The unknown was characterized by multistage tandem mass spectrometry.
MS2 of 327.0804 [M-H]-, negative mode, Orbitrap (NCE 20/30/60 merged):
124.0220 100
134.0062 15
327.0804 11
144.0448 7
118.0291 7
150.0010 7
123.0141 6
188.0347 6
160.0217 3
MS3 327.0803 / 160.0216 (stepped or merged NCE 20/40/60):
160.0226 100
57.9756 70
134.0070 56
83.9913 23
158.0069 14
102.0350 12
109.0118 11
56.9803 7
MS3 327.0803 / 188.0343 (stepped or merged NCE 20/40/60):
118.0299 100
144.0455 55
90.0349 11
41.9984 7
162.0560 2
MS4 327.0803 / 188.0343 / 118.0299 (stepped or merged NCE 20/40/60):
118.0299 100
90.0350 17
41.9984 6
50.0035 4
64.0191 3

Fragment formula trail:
C17H15N2O3S-, minus C8H9NO3 gives C9H6NS-
C17H15N2O3S-, minus C7H9NS gives C10H6NO3-, minus C3H2O2 gives C7H4NO-
1. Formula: C17H16N2O3S
2. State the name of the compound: N-(2-methoxyphenyl)-2-(3-oxo-3,4-dihydro-2H-1,4-benzothiazin-2-yl)acetamide
3. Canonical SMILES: COc1ccccc1NC(=O)CC1Sc2ccccc2NC1=O
